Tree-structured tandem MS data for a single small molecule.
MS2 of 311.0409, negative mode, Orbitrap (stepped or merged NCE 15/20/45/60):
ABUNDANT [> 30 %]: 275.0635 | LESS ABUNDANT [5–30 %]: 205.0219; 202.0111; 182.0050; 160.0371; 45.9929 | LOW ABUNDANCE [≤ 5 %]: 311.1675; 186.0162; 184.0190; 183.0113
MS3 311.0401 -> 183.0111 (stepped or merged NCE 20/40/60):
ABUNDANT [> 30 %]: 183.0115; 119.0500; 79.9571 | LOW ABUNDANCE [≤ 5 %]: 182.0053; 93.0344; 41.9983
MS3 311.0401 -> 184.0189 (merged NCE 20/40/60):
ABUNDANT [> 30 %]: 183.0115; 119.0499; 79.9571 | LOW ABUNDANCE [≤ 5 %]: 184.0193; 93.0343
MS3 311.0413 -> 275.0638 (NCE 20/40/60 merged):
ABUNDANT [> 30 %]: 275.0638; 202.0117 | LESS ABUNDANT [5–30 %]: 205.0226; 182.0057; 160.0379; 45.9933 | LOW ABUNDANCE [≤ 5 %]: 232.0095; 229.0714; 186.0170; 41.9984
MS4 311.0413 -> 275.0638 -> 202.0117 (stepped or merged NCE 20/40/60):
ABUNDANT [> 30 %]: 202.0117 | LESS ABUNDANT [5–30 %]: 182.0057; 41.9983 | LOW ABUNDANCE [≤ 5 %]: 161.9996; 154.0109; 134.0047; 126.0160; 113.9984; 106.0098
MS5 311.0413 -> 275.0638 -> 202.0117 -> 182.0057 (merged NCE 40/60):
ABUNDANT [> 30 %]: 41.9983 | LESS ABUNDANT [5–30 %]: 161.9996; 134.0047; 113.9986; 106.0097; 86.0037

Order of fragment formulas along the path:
C11H11ClF3N2O3- -(ClH)-> C11H10F3N2O3- -(C3H7NO)-> C8H3F3NO2- -(FH)-> C8H2F2NO2-
Which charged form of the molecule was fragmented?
[M+Cl]-
Which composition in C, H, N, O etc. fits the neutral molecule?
C11H11F3N2O3
Which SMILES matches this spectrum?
CC(C)C(=O)Nc1ccc([N+](=O)[O-])c(C(F)(F)F)c1
Name:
flutamide
